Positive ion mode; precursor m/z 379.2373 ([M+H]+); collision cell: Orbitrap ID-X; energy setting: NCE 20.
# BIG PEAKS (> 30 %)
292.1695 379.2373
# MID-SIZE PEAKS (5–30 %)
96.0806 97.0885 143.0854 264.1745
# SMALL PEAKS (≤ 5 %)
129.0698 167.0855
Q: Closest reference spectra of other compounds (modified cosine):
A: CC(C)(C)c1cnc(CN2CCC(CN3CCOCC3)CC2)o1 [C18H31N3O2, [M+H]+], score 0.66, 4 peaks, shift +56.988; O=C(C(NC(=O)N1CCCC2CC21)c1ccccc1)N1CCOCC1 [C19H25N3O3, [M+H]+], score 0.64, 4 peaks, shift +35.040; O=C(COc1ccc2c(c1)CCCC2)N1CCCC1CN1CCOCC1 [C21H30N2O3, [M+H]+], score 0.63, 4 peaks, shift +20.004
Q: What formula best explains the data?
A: C24H30N2O2
Q: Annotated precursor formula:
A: C24H31N2O2+
Q: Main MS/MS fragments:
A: 292.1695 C20H22NO+, 264.1745 C19H22N+, 167.0855 C13H11+, 97.0885 C6H11N+, 96.0806 C6H10N+
Q: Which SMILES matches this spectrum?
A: CCN1CC(CCN2CCOCC2)C(c2ccccc2)(c2ccccc2)C1=O
Q: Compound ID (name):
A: doxapram
